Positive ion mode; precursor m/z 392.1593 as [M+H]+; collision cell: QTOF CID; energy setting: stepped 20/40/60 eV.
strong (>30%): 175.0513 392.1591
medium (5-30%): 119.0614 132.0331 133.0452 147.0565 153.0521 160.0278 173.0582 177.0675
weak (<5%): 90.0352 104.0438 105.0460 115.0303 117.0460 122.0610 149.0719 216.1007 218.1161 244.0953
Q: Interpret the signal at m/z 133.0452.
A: C9H6F+
Q: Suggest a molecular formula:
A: C20H20F3N3O2
Q: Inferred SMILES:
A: CCN(CCc1ccc(C(F)(F)F)cc1)C(=O)c1cnn2c(OC)cccc12
